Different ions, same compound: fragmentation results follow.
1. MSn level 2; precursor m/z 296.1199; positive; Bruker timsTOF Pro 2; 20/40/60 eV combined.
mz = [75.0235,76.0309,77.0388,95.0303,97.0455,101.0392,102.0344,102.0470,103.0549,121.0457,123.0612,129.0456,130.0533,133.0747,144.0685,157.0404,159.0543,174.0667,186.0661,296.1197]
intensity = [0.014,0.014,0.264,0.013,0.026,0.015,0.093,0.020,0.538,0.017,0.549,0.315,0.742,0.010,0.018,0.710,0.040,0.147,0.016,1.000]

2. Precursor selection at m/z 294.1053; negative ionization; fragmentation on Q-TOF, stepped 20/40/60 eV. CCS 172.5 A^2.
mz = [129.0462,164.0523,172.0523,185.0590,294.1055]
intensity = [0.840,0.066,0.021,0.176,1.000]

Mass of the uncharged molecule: 295.1126 from 296.1199 as [M+H]+; 295.1126 from 294.1053 as [M-H]-.
Deduce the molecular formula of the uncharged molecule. C17H14FN3O. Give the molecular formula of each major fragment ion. from the [M-H]- precursor, 185.0590 C10H7N3O-, 164.0523 C9H7FNO-, 129.0462 C8H5N2-. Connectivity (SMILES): c1cc(F)ccc1CCNC(=O)c1ccc2nccnc2c1.
